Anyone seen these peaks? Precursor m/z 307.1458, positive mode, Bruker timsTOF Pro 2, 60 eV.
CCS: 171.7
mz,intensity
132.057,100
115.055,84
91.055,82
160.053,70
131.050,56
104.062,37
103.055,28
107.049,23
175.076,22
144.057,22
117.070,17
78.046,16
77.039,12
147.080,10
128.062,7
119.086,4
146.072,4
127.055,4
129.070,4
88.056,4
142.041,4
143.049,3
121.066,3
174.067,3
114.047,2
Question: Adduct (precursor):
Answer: [M+H]+
Question: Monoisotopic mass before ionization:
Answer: 306.1380
Question: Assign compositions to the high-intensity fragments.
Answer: 132.057 C9H8O+, 115.055 C9H7+, 91.055 C7H7+
Question: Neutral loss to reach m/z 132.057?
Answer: C7H12FN2O2
Question: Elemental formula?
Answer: C16H19FN2O3
Question: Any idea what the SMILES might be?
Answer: CC(NC(=O)C1(F)CCNC1)c1cc2cccc(OC)c2o1
